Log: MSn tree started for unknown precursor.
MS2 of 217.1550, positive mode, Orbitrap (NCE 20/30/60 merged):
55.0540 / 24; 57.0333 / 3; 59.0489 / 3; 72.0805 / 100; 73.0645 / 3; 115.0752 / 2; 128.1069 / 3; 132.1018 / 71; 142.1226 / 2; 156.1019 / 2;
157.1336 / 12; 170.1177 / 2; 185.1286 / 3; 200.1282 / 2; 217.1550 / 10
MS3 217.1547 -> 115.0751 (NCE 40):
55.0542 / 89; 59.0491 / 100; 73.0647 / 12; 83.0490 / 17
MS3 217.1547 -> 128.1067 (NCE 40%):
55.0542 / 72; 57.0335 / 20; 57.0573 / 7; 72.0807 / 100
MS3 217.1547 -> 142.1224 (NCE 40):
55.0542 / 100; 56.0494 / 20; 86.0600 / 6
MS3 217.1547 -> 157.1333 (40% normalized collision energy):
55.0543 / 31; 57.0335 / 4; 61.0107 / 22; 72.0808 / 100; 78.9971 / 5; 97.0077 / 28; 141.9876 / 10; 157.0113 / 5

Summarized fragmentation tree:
C10H21N2O3+ -(C4H10N2O)-> C6H11O2+
C10H21N2O3+ -(C3H7NO2)-> C7H14NO+
C10H21N2O3+ -(C2H5NO2)-> C8H16NO+
C10H21N2O3+ -(C2H4O2)-> C8H17N2O+
1. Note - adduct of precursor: [M+H]+
2. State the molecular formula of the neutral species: C10H20N2O3
3. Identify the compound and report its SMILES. COC(=O)C(NC(=O)C(C)CN)C(C)C
